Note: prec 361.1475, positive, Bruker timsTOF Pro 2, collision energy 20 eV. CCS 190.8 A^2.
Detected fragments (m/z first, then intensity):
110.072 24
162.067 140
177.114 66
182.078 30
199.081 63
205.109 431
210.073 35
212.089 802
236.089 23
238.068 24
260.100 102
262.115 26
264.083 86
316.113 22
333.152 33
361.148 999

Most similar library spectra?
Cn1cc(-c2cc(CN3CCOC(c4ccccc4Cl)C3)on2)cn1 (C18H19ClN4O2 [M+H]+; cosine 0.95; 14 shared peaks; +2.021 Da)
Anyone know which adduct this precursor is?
[M+H]+
Which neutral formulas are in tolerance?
C18H18F2N4O2 (+1.2 ppm), C20H24O4S (+1.9 ppm), C20H25ClN2S (-6.9 ppm), C16H26ClN2O3P (+9.1 ppm); 87 CHNOPSFCl formulas within 10 ppm
What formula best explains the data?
C18H18F2N4O2
Which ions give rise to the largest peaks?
333.152 C17H19F2N4O+, 264.083 C14H12F2NO2+, 212.089 C11H12F2NO+, 210.073 C11H10F2NO+
Contained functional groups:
tertiary amine, benzene ring, morpholine, pyrazole, aryl fluoride
Structure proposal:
o1nc(-c2cnn(C)c2)cc1CN1CCOC(c2ccc(F)cc2F)C1
